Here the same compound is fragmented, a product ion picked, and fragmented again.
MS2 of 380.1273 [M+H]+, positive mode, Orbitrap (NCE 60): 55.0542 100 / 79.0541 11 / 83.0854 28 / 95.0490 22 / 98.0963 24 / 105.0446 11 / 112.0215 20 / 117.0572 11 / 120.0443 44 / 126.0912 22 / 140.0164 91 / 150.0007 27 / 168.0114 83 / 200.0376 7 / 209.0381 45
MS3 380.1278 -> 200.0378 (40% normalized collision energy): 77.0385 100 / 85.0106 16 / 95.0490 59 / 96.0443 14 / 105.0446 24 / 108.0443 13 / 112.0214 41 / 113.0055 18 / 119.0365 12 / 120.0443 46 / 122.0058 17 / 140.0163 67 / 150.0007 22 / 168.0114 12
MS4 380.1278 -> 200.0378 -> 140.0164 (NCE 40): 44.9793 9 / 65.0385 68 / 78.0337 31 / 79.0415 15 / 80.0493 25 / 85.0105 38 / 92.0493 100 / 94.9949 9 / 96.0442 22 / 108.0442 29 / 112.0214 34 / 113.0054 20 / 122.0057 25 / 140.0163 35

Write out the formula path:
C17H22N3O5S+ -(C9H12N2O2)-> C8H10NO3S+ -(C2H4O2)-> C6H6NOS+
Formula: C17H21N3O5S
Name: METHYL [3-(1-AZEPANYLCARBONYL)-4,4-DIOXIDO-1H-4,1,2-BENZOTHIADIAZIN-1-YL]ACETATE
Smiles: COC(=O)CN1N=C(C(=O)N2CCCCCC2)S(=O)(=O)c2ccccc21
